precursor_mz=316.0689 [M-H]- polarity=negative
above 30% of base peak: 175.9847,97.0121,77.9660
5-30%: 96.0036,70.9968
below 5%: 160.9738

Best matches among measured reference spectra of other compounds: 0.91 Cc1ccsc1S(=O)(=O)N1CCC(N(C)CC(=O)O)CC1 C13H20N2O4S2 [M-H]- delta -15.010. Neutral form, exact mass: 317.0756. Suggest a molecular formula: C13H19NO4S2. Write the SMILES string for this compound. Cc1ccsc1S(=O)(=O)N1CCC(CCC(=O)O)CC1. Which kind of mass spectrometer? Bruker timsTOF Pro 2. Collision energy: 60 eV. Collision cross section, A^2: 170.0.
